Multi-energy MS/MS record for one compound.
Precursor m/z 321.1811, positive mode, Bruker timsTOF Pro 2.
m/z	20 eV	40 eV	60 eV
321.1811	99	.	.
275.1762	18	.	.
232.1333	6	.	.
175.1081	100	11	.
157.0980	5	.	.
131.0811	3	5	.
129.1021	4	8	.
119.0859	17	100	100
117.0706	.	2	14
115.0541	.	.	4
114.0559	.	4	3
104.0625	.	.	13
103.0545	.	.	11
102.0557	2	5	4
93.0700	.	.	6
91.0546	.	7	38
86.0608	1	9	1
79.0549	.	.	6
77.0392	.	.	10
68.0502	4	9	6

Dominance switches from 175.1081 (C7H15N2O3+) to 119.0859 (C9H11+) across the collision energy range.
1. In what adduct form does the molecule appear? [M+H]+
2. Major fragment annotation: 275.1762 C16H23N2O2+, 175.1081 C7H15N2O3+, 119.0859 C9H11+, 117.0706 C9H9+, 104.0625 C8H8+, 103.0545 C8H7+, 91.0546 C7H7+, 77.0392 C6H5+
3. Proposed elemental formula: C17H24N2O4
4. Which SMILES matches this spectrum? Cc1ccc(C)c(CC(=O)N2CC(O)C(N(C)CC(=O)O)C2)c1
